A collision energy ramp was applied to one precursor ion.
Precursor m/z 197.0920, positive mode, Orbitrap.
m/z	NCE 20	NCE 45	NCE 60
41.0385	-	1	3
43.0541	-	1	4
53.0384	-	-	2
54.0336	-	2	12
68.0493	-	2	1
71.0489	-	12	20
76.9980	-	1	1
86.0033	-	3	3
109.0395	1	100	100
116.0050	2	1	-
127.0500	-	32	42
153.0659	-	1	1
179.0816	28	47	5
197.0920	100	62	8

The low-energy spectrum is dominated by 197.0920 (C9H13N2O3+), the high-energy spectrum by 109.0395 (C5H5N2O+).
So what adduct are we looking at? [M+H]+. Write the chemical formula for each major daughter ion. 179.0816 C9H11N2O2+, 127.0500 C5H7N2O2+, 109.0395 C5H5N2O+, 71.0489 C4H7O+. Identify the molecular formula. C9H12N2O3. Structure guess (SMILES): Cn1nc(C(=O)O)cc1C1CCCO1.
